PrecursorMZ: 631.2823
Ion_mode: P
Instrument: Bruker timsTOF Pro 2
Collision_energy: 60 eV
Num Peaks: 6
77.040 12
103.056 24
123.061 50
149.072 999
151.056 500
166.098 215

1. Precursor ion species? [2M+H]+
2. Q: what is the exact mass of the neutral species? 315.1383
3. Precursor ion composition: C34H37F2N6O4+
4. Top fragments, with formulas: 151.056 C9H8FO+
5. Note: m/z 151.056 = C9H8FO+
6. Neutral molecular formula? C17H18FN3O2
7. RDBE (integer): 10
8. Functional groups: amide; benzene ring; pyrazole; aryl fluoride
9. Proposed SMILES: O=C(NC1CCOc2ccc(F)cc21)c1cc2n(n1)CCCC2
